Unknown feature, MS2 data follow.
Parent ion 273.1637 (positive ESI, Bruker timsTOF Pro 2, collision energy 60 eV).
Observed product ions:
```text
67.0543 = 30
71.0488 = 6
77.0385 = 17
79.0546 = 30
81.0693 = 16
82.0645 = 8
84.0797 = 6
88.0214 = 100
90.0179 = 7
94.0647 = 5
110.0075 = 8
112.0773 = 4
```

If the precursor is [M+H]+, then M = 273.1637 - 1.0073 = 272.1564 Da.
Of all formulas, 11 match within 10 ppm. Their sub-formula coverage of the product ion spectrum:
C11H18F2N6 +1.2 ppm, 37%
C13H24N2O2S +2.1 ppm, 83%
C18H21FO -4.5 ppm, 35%
Anyone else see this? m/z 88.0214 fits C3H6NS+ from C13H24N2O2S but nothing from C11H18F2N6.
Highest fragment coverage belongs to C13H24N2O2S, which deviates by +2.1 ppm and has RDBE 3.
Candidate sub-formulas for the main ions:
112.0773 C6H10NO+, loss of C7H15NOS
110.0075 C5H4NS+, loss of C8H21NO2
94.0647 C6H8N+, loss of C7H17NO2S
88.0214 C3H6NS+, loss of C10H19NO2
82.0645 C5H8N+, loss of C8H17NO2S
81.0693 C6H9+, loss of C7H16N2O2S
79.0546 C6H7+, loss of C7H18N2O2S
71.0488 C4H7O+, loss of C9H18N2OS
67.0543 C5H7+, loss of C8H18N2O2S
Result: N-(2,2-diethyl-3-methoxycyclobutyl)-1,3-thiazolidine-4-carboxamide | C13H24N2O2S | C1(CC)(CC)C(NC(=O)C2CSCN2)CC1OC
